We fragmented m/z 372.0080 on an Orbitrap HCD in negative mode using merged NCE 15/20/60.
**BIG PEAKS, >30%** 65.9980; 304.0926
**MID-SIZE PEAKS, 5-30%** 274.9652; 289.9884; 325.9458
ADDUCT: [M+Cl]-
FORMULA: C15H13Cl2N3O2
CLASS: Organoheterocyclic compounds > Indoles and derivatives > Indolecarboxylic acids and derivatives
GROUPS: ester, nitrile, benzene ring, indole, aryl chloride
NAME: KH-CB19
SMILES: CCOC(=O)c1c(C(C#N)=CN)c2ccc(Cl)c(Cl)c2n1C
